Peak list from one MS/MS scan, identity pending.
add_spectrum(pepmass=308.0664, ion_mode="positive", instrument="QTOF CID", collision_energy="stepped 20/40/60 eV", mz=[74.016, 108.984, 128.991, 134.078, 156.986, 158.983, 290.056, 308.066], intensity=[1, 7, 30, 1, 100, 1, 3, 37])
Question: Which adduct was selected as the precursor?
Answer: [M+H]+
Question: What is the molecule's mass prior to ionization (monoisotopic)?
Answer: 307.0587
Question: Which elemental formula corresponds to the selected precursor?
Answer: C13H14ClF3NO2+
Question: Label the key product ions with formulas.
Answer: 290.056 C13H12ClF3NO+, 128.991 C6H3ClF+, 108.984 C6H2Cl+
Question: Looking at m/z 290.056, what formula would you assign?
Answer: C13H12ClF3NO+
Question: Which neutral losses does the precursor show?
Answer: H2O (water) to 290.056
Question: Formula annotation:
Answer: C13H13ClF3NO2
Question: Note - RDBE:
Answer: 6
Question: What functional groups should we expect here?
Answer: amide, alcohol, benzene ring, piperidine, aryl fluoride, aryl chloride
Question: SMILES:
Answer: C(F)(F)C1(O)CCN(C(=O)c2cc(Cl)ccc2F)CC1
